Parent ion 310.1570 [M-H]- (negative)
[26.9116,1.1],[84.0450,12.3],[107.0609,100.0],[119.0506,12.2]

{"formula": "C18H21N3O2", "smiles": "Cc1cc(NC(=O)N2CCOC(Cc3ccccc3)C2)ccn1", "instrument": "Bruker timsTOF Pro 2", "collision_energy": "60 eV", "ccs": "204.6"}
